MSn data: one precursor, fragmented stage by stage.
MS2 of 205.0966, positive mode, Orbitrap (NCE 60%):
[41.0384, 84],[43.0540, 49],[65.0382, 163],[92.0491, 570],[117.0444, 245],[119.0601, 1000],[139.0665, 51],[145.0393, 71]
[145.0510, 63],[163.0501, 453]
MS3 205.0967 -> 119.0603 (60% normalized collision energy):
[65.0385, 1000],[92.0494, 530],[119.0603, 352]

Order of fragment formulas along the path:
C11H13N2O2+ -(C4H6O2)-> C7H7N2+
ADDUCT	[M+H]+
FORMULA	C11H12N2O2
SMILES	CC(C)n1cnc2cc(C(=O)O)ccc21
